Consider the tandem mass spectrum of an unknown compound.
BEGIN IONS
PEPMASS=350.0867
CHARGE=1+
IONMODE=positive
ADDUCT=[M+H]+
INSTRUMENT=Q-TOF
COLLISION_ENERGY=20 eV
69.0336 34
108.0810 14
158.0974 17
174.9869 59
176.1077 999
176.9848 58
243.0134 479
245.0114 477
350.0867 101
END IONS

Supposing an [M+H]+ ion, M works out to 350.0867 - 1.0073 = 349.0794 Da.
Allowing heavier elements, C16H20BrN3O fits at +1.3 ppm (RDBE 8).
Can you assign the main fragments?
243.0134 C9H12BrN2O+, loss of C7H9N
176.1077 C11H14NO+, loss of C5H7BrN2
174.9869 C5H8BrN2+, loss of C11H13NO
69.0336 C4H5O+, loss of C12H16BrN3
Cleaved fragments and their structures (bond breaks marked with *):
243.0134 *C(=O)CC(C)n1nc(C)c(Br)c1C
176.1077 *C(C)CC(=O)Nc1ccc(C)cc1
174.9869 *n1nc(C)c(Br)c1C
69.0336 *C(=O)CC(*)C
Formula C16H20BrN3O - structure Cc1ccc(NC(=O)CC(C)n2nc(C)c(Br)c2C)cc1.
